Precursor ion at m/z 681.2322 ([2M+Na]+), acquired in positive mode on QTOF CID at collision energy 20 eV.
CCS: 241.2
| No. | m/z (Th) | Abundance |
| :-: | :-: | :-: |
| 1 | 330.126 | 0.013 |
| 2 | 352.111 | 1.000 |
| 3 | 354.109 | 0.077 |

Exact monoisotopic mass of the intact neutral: 329.1209
Identify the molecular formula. C14H20FN3O3S
How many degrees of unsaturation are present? 6
